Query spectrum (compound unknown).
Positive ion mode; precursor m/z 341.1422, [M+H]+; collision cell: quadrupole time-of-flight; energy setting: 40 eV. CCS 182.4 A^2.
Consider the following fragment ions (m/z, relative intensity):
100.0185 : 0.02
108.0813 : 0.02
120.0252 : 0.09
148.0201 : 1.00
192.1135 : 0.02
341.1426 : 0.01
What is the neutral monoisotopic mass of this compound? 340.1336. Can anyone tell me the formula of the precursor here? C18H18FN4O2+. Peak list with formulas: 148.0201 C8H3FNO+, 120.0252 C7H3FN+. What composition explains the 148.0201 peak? C8H3FNO+. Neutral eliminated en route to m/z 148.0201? C10H15N3O. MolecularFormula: C18H17FN4O2. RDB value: 12. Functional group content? amide, nitrile, benzene ring, pyrrolidine, aryl fluoride. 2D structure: Cc1nnc(C23CCCC2CN(C(=O)c2ccc(F)c(C#N)c2)C3)o1. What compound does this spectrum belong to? 5-[(3aR,6aR)-3a-(5-methyl-1,3,4-oxadiazol-2-yl)-octahydrocyclopenta[c]pyrrole-2-carbonyl]-2-fluorobenzonitrile.
